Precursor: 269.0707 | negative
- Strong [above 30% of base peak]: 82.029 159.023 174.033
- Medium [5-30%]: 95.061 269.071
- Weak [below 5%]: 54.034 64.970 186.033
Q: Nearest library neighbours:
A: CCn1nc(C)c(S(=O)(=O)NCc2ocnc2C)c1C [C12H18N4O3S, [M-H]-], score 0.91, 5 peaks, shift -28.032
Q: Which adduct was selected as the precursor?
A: [M-H]-
Q: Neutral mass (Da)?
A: 270.0787
Q: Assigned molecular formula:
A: C10H14N4O3S
Q: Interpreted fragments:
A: 174.033 C5H8N3O2S-, 159.023 C5H7N2O2S-, 95.061 C5H7N2-, 82.029 C4H4NO-
Q: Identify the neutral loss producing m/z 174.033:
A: C5H5NO
Q: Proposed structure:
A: Cc1nn(C)cc1S(=O)(=O)NCc1ocnc1C
Q: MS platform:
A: Orbitrap ID-X
Q: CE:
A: NCE 30
